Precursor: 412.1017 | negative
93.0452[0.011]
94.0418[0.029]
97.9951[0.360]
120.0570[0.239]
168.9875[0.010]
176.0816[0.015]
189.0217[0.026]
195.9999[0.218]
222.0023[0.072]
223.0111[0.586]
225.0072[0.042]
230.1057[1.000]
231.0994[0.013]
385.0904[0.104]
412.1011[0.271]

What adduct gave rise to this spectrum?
[M-H]-
Possible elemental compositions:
C20H20ClN5OS (+3.1 ppm), C12H27ClF2N3O4PS (-6.5 ppm), C14H25ClN3O7P (-7.0 ppm), C12H27Cl2F2N5S2 (+8.9 ppm); 191 CHNOPSFCl formulas within 10 ppm
Formula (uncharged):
C20H20ClN5OS
Formula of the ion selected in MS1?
C20H19ClN5OS-
Fragment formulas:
385.0904 C19H18ClN4OS-, 223.0111 C10H8ClN2S-, 120.0570 C6H6N3-, 97.9951 C3H2N2S-
What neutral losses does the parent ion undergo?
CHN (hydrogen cyanide) to 385.0904
Structure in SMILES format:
C1CC(C(=O)Nc2ncc(Cc3cccc(Cl)c3)s2)CN(c2cnccn2)C1
Which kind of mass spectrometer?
Bruker timsTOF Pro 2
Collision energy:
40 eV
CCS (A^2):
210.3
